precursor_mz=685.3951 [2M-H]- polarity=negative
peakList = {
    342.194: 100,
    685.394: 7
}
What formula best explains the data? C18H25N5O2. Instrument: Bruker timsTOF Pro 2. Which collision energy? 20 eV. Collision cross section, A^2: 261.8.
